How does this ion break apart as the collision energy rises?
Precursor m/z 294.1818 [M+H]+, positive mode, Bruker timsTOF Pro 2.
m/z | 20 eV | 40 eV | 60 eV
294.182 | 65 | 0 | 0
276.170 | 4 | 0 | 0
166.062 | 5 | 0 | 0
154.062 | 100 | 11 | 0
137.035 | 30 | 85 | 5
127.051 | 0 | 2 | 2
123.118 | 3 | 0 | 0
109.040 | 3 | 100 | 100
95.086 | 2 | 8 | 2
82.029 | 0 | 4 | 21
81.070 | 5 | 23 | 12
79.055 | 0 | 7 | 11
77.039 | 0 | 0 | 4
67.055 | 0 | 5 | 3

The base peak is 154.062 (C6H8N3O2+) when the collision energy is low and 109.040 (C5H5N2O+) when it is high.
FRAGMENTS	154.062 C6H8N3O2+; 137.035 C6H5N2O2+; 109.040 C5H5N2O+; 81.070 C6H9+; 79.055 C6H7+
FORMULA	C15H23N3O3
NAME	N-{[1-(4-hydroxybutan-2-yl)cyclobutyl]methyl}-5-methoxypyrimidine-2-carboxamide
SMILES	COc1cnc(C(=O)NCC2(C(C)CCO)CCC2)nc1
